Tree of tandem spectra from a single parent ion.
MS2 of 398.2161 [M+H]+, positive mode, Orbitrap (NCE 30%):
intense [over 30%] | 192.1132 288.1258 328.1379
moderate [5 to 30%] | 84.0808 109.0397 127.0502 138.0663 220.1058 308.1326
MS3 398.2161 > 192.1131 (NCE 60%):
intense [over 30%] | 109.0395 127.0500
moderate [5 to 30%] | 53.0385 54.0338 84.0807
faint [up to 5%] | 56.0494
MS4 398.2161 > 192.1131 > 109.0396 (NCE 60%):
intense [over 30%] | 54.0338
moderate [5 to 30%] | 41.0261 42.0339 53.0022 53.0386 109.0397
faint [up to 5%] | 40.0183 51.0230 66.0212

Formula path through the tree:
C19H27F3N5O+ -(C9H13F3N2)-> C10H14N3O+ -(C5H9N)-> C5H5N2O+
1. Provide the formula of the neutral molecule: C19H26F3N5O
2. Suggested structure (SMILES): CCC(CC)n1nc(C)cc1C(=O)N1CCCC(n2ccc(C(F)(F)F)n2)C1
